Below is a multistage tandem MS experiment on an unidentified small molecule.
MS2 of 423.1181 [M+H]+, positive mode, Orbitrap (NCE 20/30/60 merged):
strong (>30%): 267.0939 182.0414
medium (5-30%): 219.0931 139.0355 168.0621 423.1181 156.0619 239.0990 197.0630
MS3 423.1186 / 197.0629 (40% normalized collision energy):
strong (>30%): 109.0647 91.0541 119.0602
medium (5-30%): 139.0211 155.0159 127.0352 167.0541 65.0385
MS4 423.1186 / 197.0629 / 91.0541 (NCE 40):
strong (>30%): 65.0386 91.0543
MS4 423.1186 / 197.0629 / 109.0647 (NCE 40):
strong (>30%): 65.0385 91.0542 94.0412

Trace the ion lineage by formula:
C20H21F2N2O4S+, minus C10H8F2N2O2 gives C10H13O2S+, minus C3H6O2S gives C7H7+
1. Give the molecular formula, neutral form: C20H20F2N2O4S
2. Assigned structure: Cc1ccc(S(=O)(=O)CCCN2C(=O)NC(C)(c3ccc(F)cc3F)C2=O)cc1
